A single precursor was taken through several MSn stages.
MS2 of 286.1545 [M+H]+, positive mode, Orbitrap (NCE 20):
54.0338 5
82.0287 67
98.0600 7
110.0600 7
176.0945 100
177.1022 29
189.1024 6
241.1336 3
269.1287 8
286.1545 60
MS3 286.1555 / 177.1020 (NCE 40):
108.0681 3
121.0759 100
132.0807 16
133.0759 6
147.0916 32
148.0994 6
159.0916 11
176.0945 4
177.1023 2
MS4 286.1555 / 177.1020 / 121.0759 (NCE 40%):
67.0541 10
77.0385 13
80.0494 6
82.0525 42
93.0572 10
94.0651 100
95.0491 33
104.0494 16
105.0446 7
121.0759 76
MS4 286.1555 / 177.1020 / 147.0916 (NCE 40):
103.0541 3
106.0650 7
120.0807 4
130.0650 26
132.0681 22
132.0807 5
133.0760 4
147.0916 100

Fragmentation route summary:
C16H20N3O2+, minus C6H7NO gives C10H13N2O+, minus C3H4O gives C7H9N2+
C16H20N3O2+, minus C6H7NO gives C10H13N2O+, minus CH2O gives C9H11N2+
1. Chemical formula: C16H19N3O2
2. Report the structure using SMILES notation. CCc1nocc1CNc1ccc2c(c1)CCCC(=O)N2
